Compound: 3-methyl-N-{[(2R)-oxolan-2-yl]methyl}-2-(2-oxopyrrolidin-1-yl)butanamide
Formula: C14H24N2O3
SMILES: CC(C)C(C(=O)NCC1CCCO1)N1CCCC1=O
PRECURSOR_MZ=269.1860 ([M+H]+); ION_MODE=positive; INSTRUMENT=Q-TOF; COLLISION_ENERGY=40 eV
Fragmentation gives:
mz|I %
69.0332|4
72.0802|6
86.0598|18
98.0605|12
112.1128|2
140.1073|100
CCS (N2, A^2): 163.3
